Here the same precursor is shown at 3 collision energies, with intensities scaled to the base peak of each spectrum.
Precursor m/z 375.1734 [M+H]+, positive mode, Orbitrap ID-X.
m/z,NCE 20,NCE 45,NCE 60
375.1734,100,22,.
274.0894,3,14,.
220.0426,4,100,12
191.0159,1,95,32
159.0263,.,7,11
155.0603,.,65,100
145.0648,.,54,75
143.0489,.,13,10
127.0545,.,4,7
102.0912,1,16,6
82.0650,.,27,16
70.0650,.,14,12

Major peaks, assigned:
274.0894 C15H16NO2S+, 220.0426 C11H10NO2S+, 191.0159 C10H7O2S+, 102.0912 C5H12NO+, 82.0650 C5H8N+, 70.0650 C4H8N+
Molecular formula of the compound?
C20H26N2O3S
In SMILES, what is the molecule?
COC1CCN(C2CCN(S(=O)(=O)c3cccc4ccccc34)CC2)C1
